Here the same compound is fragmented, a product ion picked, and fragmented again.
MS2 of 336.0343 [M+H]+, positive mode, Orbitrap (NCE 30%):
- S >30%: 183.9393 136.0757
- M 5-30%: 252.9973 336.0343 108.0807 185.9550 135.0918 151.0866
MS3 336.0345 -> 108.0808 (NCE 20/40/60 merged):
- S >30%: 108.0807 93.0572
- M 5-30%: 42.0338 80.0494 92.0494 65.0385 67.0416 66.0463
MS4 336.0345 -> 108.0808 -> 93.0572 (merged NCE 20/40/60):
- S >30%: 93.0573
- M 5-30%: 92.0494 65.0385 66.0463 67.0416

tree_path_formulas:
C14H15BrN3O2+ -(C7H5BrN2O2)-> C7H10N+ -(CH3)-> C6H7N+
Q: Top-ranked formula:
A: C14H14BrN3O2
Q: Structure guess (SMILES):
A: Cc1cc(C2CCCN2C(=O)c2cncc(Br)c2)on1
